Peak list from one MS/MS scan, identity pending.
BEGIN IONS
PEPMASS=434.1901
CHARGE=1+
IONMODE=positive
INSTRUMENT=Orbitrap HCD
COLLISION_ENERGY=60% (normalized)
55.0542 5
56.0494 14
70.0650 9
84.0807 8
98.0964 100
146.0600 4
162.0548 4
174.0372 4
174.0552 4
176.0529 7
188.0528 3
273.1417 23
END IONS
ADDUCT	[M+H]+
FORMULA	C25H27N3O2S
SMILES	O=c1ccc2ccc(OCCCCN3CCN(c4cccc5sccc45)CC3)cc2[nH]1
NAME	Brexpiprazole
